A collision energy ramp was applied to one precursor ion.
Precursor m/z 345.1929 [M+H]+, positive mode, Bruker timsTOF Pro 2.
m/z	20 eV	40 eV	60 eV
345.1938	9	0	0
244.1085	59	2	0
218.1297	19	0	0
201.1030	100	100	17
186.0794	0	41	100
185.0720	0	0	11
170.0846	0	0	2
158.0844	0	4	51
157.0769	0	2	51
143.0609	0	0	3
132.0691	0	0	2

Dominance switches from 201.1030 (C12H13N2O+) to 186.0794 (C11H10N2O+) across the collision energy range.
Annotate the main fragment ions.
244.1085 C13H14N3O2+; 218.1297 C12H16N3O+; 201.1030 C12H13N2O+; 186.0794 C11H10N2O+; 185.0720 C11H9N2O+; 158.0844 C10H10N2+; 157.0769 C10H9N2+
Molecular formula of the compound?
C18H24N4O3
Which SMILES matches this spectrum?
COc1cccc(C(NC(=O)NCC2CCCO2)c2nccn2C)c1
